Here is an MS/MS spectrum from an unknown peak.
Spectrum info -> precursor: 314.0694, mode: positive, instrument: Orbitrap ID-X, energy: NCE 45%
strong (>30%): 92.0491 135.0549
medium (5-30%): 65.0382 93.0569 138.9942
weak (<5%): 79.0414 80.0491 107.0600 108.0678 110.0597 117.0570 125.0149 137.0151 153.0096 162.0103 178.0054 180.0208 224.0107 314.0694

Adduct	[M+H]+
Neutral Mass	313.0618
Precursor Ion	C16H13ClN3O2+
Fragments	135.0549 C7H7N2O+; 107.0600 C6H7N2+; 93.0569 C6H7N+; 92.0491 C6H6N+
Diagnostic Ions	125.0149 = chlorobenzyl
Formula	C16H12ClN3O2
Rdbe	12
Groups	amide, benzene ring, pyridine, aryl chloride
Smiles	O=C(NCc1cccnc1)c1cc(-c2ccccc2Cl)on1
